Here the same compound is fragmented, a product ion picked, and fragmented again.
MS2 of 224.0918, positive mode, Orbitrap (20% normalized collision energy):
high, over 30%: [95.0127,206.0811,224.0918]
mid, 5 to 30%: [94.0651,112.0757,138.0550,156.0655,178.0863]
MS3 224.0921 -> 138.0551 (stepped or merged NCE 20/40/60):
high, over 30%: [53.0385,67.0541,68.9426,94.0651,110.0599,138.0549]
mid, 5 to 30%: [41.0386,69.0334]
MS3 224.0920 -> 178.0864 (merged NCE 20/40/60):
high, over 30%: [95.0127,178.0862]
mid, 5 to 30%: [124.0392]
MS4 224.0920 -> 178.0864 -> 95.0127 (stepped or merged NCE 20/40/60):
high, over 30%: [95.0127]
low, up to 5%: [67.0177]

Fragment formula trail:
C11H14NO4+ -(C4H6O2)-> C7H8NO2+
C11H14NO4+ -(CH2O2)-> C10H12NO2+ -(C5H9N)-> C5H3O2+
Adduct	[M+H]+
Formula	C11H13NO4
Smiles	O=C(O)C1CCCN(C(=O)c2ccco2)C1
